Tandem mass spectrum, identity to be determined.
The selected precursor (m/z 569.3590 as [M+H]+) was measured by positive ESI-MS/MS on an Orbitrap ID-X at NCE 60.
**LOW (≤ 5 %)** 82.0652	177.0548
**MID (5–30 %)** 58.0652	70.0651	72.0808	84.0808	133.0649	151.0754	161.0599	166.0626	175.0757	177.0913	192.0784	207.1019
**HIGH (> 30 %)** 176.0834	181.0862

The [M+H]+ assignment implies a neutral mass of 569.3590 - 1.0073 = 568.3517 Da.
Filtering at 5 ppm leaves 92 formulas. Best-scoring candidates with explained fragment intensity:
C26H48N8O4S -0.4 ppm, 100%
C24H50FN6O6P +0.7 ppm, 81%
C33H48N2O6 +0.9 ppm, 100%
C30H49FN2O7 -1.2 ppm, 100%
C31H50F2N2O3S +1.2 ppm, 100%
Rather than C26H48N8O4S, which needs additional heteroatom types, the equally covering C33H48N2O6 is selected (+0.9 ppm, RDBE 11).
Fragment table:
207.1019 C12H15O3+, loss of C21H34N2O3
181.0862 C10H13O3+, loss of C23H36N2O3
176.0834 C11H12O2+, loss of C22H37N2O4
161.0599 C10H9O2+, loss of C23H40N2O4
84.0808 C5H10N+, loss of C28H39NO6
72.0808 C4H10N+, loss of C29H39NO6
58.0652 C3H8N+, loss of C30H41NO6
Output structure COc1cc(C=CCCCN2CCCN(CCCC=Cc3cc(OC)c(OC)c(OC)c3)CC2)cc(OC)c1OC, formula C33H48N2O6.
